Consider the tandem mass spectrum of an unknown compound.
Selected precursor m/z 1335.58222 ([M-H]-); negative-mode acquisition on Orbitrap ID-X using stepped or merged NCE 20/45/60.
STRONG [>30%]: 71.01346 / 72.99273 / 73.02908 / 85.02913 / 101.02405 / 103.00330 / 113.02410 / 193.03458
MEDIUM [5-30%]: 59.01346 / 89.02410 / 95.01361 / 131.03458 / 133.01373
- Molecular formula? C62H96O31
- Ontology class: Lipids and lipid-like molecules > Prenol lipids > Terpene glycosides
- Translate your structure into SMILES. C12CC(C)(C)CCC1(C(=O)OC1OC(C)C(OC(C)=O)C(OC3OC(CO)C(O)C(O)C3O)C1OC1OC(C)C(O)C(OC3OC(CO)C(O)C(O)C3O)C1O)CCC1(C)C2=CCC2C3(C)CC(O)C(OC4OC(C(=O)O)C(O)C(O)C4O)C(C)(C(=O)O)C3CCC21C
- Identity: Herniariasaponin 3
